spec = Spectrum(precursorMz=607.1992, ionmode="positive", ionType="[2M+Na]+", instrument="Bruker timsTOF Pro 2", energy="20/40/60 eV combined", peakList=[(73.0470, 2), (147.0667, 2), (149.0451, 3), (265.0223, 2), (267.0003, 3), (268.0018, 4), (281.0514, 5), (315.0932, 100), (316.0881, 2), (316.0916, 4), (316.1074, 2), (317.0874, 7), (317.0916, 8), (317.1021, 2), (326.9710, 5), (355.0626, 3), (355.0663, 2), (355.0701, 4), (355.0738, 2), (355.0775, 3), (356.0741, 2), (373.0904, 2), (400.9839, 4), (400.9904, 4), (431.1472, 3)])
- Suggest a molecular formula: C15H17FN2OS
- Record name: N-ethyl-2-(3-fluorophenyl)-N-[2-(1,3-thiazol-2-yl)ethyl]acetamide
- Candidate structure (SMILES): C(=O)(Cc1cccc(F)c1)N(CC)CCc1nccs1
